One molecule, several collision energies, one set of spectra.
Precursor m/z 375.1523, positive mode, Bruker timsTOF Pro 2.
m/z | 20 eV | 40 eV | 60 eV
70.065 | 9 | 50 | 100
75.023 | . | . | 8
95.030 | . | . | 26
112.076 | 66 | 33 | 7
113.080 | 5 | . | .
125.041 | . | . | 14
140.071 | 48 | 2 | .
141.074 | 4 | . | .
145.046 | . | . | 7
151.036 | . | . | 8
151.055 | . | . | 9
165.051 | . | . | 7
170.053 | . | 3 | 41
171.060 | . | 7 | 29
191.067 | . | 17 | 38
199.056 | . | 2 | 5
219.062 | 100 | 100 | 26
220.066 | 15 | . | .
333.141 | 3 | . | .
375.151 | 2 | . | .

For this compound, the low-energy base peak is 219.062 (C13H9F2O+) and the high-energy base peak is 70.065 (C4H8N+).
ADDUCT: [M+H]+
FORMULA: C20H20F2N2O3
SMILES: C(C)(=O)N1CCCC1C(=O)NCc1ccc(Oc2ccccc2F)c(F)c1
NAME: (2R)-1-acetyl-N-{[3-fluoro-4-(2-fluorophenoxy)phenyl]methyl}pyrrolidine-2-carboxamide
